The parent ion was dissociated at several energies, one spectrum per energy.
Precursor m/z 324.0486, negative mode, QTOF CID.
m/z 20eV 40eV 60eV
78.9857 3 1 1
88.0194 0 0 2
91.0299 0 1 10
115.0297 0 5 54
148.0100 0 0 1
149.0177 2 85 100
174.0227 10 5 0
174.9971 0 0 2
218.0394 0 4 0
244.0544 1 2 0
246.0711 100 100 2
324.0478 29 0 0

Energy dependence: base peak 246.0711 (C12H12N3OS-) at low CE -> 149.0177 (C7H5N2S-) at high CE.
1. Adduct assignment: [M-H]-
2. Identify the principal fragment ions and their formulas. 246.0711 C12H12N3OS-, 174.0227 C6H8NO3S-, 149.0177 C7H5N2S-
3. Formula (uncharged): C13H15N3O3S2
4. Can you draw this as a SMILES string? CS(=O)(=O)N1CCCC1C(=O)Nc1ccc2ncsc2c1
